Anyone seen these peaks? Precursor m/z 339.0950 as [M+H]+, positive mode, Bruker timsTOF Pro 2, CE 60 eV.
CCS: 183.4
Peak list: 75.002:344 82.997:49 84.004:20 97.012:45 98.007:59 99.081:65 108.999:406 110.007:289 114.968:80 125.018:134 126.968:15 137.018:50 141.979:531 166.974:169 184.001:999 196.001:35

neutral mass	338.0871
precursor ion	C14H19N4O2S2+
fragments	196.001 C7H6N3S2+, 184.001 C6H6N3S2+, 166.974 C6H3N2S2+, 99.081 C6H11O+, 82.997 C4H3S+
formula	C14H18N4O2S2
rdbe	8
groups	amide, thiophene
smiles	CC(C)(C)CC(=O)NCC(=O)Nc1nnc(-c2ccsc2)s1
